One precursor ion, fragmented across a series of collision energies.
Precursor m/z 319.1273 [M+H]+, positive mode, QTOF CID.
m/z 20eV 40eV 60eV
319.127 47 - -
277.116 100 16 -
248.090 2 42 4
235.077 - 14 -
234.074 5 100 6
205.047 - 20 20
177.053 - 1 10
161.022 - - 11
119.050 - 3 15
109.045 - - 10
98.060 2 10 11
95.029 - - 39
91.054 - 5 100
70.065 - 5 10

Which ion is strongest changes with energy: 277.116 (C12H16F3N2O2+) at the low end, 91.054 (C7H7+) at the high end.
Identify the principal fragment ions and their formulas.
277.116 C12H16F3N2O2+, 248.090 C11H13F3NO2+, 234.074 C10H11F3NO2+, 205.047 C9H8F3O2+, 161.022 C7H4F3O+, 98.060 C5H8NO+, 91.054 C7H7+, 70.065 C4H8N+
Which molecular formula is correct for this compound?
C14H17F3N2O3
Propose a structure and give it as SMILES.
O=C1CCN(CCOc2ccc(OC(F)(F)F)cc2)CCN1
Name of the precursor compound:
1-{2-[4-(trifluoromethoxy)phenoxy]ethyl}-1,4-diazepan-5-one
